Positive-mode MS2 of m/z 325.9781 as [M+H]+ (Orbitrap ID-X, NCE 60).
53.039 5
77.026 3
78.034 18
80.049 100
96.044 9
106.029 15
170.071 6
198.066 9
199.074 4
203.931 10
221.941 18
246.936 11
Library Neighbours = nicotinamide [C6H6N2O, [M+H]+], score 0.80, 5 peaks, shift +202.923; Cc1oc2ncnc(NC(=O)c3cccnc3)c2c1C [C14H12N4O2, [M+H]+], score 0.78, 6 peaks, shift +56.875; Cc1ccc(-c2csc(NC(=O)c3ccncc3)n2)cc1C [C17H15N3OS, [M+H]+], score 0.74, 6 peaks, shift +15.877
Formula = C11H8IN3O
Precursor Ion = C11H9IN3O+
Fragments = 106.029 C6H4NO+; 80.049 C5H6N+; 78.034 C5H4N+
Groups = amide; pyridine
Smiles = O=C(Nc1ccc(I)cn1)c1cccnc1
